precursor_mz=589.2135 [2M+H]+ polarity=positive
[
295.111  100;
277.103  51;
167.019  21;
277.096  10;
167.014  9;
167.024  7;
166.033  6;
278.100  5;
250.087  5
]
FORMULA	C14H18N2O3S
SMILES	CS(=O)c1ccc(C(=O)NC2CCCCNC2=O)cc1
INSTRUMENT	Bruker timsTOF Pro 2
COLLISION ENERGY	stepped 20/40/60 eV
CCS	234.8
